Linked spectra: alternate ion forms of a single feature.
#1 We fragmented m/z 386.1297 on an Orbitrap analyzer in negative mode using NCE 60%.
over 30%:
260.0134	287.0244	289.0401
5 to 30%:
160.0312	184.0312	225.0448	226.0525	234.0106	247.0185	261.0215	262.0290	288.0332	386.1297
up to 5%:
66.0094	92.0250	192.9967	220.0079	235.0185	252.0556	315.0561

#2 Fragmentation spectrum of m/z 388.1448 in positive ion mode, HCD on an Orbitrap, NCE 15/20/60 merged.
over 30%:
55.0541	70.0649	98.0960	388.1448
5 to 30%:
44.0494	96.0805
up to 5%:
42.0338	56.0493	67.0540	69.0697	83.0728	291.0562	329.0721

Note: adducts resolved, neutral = 387.1370 from 386.1297 as [M-H]-, 387.1375 from 388.1448 as [M+H]+.
Which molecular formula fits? C18H19ClFN7
Which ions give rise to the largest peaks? from the [M-H]- precursor, 315.0561 C14H9ClFN6-; 289.0401 C12H7ClFN6-; 287.0244 C12H5ClFN6-
Into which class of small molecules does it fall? Benzene and substituted derivatives / Aniline and substituted anilines
Identify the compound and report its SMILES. CN1CCC(Nc2ncc3ncnc(Nc4ccc(F)c(Cl)c4)c3n2)CC1
Structure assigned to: Falnidamol
